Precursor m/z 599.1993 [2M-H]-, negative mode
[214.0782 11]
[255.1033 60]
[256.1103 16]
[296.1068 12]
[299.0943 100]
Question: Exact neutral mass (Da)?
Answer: 300.1023
Question: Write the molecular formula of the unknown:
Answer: C15H13FN4O2
Question: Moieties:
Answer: carboxylic acid; benzene ring; pyrazole; aryl fluoride
Question: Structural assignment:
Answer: Cc1nn(C)cc1-c1nn(-c2ccc(F)cc2)cc1C(=O)O
Question: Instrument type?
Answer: Bruker timsTOF Pro 2
Question: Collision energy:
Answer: 20/40/60 eV combined
Question: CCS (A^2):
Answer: 245.7
